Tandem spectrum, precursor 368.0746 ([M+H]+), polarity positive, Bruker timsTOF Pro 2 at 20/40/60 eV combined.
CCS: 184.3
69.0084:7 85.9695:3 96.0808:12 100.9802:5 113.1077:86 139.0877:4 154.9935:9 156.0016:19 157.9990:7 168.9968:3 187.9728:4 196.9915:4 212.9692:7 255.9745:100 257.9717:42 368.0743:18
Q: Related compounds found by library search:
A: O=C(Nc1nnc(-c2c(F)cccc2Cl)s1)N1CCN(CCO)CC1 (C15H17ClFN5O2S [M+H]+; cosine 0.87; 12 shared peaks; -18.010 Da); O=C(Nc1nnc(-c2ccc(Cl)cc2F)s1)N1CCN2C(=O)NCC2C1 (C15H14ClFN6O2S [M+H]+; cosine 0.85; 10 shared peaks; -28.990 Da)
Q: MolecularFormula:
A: C15H15ClFN5OS
Q: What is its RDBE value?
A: 10
Q: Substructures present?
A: secondary amine, urea, benzene ring, piperidine, piperazine, aryl fluoride, aryl chloride
Q: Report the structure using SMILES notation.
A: C1C2CCC(CN2)N1C(=O)Nc1nnc(-c2c(F)cccc2Cl)s1
Q: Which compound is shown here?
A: N-[5-(2-chloro-6-fluorophenyl)-1,3,4-thiadiazol-2-yl]-2,5-diazabicyclo[2.2.2]octane-2-carboxamide
